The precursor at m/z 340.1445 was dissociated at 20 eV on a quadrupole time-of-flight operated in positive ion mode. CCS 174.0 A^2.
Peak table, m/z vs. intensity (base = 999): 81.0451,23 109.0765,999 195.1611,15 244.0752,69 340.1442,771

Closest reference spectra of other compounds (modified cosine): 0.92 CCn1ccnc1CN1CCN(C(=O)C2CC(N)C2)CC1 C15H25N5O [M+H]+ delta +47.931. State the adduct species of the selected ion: [M+H]+. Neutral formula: C14H21N5O3S. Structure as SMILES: CCn1ccnc1CN1CCN(S(=O)(=O)Cc2ccon2)CC1.
